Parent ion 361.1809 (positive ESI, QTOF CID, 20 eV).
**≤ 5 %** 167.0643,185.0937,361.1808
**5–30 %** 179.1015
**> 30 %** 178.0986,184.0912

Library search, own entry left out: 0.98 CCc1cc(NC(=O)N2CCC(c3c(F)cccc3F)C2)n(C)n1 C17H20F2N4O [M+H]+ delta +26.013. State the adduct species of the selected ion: [M+H]+. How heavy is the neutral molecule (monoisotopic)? 360.1732. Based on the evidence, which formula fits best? C17H24N6OS. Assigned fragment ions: 184.0912 C8H14N3S+; 178.0986 C9H12N3O+; 167.0643 C8H11N2S+. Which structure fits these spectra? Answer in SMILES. CC(C)(C)c1ncc(NC(=O)NC2CCN(c3nccs3)CC2)cn1.
